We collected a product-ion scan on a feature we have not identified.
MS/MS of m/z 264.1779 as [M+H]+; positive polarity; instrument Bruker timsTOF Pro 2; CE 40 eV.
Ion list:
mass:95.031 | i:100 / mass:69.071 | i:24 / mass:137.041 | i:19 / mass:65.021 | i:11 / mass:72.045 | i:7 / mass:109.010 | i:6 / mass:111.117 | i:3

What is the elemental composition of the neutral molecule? C13H23F2NO2. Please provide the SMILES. CC1CCC(NC(=O)CCOCC(F)F)CC1C.
